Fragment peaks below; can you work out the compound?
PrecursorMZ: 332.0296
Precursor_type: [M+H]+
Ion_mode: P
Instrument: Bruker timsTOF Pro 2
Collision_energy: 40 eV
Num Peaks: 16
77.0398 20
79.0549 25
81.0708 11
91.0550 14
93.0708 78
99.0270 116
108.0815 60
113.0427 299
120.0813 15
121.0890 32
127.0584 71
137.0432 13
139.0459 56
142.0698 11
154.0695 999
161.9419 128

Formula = C12H14ClN3O2S2
Smiles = CC(C)(C)c1csc(CNC(=O)c2snc(O)c2Cl)n1
Name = N-[(4-tert-butyl-1,3-thiazol-2-yl)methyl]-4-chloro-3-hydroxy-1,2-thiazole-5-carboxamide
